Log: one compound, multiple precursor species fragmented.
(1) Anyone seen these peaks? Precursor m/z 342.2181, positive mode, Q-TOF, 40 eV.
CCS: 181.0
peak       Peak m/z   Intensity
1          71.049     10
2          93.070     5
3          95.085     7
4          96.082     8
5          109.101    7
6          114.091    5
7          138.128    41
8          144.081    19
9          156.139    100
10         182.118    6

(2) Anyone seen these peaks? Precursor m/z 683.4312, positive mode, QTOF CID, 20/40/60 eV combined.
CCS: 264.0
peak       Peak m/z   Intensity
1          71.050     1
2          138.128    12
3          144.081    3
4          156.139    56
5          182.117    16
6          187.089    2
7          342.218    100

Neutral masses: 341.2108 from 342.2181 as [M+H]+; 341.2120 from 683.4312 as [2M+H]+.
Question: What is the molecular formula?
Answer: C20H27N3O2
Question: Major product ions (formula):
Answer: from the [M+H]+ precursor, 156.139 C9H18NO+; 144.081 C10H10N+; 138.128 C9H16N+; 96.082 C6H10N+; 71.049 C4H7O+
Question: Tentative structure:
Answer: O=C(NCCc1cccc2[nH]ccc12)N1CCC(C2CCCO2)CC1
Question: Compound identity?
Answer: N-[2-(1H-indol-4-yl)ethyl]-4-(oxolan-2-yl)piperidine-1-carboxamide
